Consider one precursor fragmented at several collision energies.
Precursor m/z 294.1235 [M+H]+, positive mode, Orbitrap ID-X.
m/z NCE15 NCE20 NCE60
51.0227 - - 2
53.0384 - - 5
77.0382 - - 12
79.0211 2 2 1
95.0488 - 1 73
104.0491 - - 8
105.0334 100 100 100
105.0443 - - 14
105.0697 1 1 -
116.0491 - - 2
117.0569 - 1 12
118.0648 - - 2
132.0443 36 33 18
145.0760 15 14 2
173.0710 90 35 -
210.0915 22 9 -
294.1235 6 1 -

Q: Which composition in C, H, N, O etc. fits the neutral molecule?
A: C17H15N3O2
Q: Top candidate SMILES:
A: c1ccc(C(=O)NC(c2ccccc2)c2nc(C)no2)cc1
